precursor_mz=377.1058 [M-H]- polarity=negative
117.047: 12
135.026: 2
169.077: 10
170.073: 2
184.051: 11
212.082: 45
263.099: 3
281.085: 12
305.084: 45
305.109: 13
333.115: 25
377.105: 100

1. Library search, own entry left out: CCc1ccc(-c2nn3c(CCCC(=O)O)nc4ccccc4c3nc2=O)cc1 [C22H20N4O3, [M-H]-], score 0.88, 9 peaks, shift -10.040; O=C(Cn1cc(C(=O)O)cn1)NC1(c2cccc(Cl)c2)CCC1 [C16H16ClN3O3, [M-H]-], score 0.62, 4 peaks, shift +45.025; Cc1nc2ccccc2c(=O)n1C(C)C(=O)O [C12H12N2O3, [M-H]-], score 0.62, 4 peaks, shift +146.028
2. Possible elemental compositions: C20H15FN4O3 (+0.7 ppm), C17H16F2N4O4 (-2.3 ppm), C13H12F2N10O2 (+4.8 ppm), C18H23N2O3PS (-9.6 ppm); 141 CHNOPSFCl formulas within 10 ppm
3. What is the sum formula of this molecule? C20H15FN4O3
4. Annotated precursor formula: C20H14FN4O3-
5. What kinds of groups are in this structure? carboxylic acid; benzene ring; pyrimidine; aryl fluoride
6. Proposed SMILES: O=C(O)CCCc1nc2ccccc2c2nc(=O)c(-c3ccc(F)cc3)nn12
7. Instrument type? Bruker timsTOF Pro 2
8. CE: 20/40/60 eV combined
9. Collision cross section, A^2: 187.9
